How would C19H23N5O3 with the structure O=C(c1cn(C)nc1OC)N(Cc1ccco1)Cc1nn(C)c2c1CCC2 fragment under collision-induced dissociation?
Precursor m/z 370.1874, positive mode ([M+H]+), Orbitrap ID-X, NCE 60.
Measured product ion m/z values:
strong (>30%): 81.033 [C5H5O+] 135.091 [C8H11N2+]
medium (5-30%): 53.038 [C4H5+] 67.054 139.050 [C6H7N2O2+]
weak (<5%): 42.034 94.065 [C6H8N+] 95.049 [C6H7O+] 193.097 215.118 [C13H15N2O+]
